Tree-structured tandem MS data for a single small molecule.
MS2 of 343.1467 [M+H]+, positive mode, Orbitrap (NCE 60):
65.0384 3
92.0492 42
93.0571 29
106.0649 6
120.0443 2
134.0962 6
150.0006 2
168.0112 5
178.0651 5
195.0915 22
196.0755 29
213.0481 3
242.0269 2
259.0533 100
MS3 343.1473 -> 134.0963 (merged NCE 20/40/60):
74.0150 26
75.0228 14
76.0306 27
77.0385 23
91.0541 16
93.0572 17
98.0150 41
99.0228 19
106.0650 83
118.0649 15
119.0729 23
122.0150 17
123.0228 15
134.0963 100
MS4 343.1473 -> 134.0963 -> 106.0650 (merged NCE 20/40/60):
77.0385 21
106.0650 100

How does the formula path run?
C19H23N2O2S+ -(C10H11NO2S)-> C9H12N+ -(C2H4)-> C7H8N+
{"formula": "C19H22N2O2S", "smiles": "CC(C)c1cccc(C(C)C)c1NC1=NS(=O)(=O)c2ccccc21"}
